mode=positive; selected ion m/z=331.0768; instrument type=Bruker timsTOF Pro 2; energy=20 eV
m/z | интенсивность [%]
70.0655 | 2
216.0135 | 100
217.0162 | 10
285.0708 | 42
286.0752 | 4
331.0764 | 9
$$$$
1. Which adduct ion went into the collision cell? [M+H]+
2. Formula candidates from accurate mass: C21H11FO3 (+0.9 ppm), C13H15FN2O5S (+2.9 ppm), C9H6F4N10 (-5.4 ppm); 92 CHNOPSFCl formulas within 10 ppm
3. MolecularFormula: C13H15FN2O5S
4. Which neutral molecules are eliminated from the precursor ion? CH2O2 (formic acid (or H2O + CO)) to 285.0708
5. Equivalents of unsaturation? 7
6. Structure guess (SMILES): CNS(=O)(=O)c1cc(C(=O)N2CCCC2C(=O)O)ccc1F
